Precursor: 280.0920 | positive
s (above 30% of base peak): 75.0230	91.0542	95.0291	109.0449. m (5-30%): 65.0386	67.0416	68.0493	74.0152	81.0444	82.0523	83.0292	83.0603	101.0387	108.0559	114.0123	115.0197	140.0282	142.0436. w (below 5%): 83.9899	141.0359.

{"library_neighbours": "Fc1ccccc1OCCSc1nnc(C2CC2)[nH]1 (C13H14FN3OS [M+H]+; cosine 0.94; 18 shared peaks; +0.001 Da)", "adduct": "[M+H]+", "formula": "C13H14FN3OS", "rdbe": "8", "smiles": "Fc1cccc(OCCSc2nnc(C3CC3)[nH]2)c1", "name": "3-cyclopropyl-5-{[2-(3-fluorophenoxy)ethyl]sulfanyl}-4H-1,2,4-triazole", "instrument": "Bruker timsTOF Pro 2", "collision_energy": "60 eV", "ccs": "163.0"}
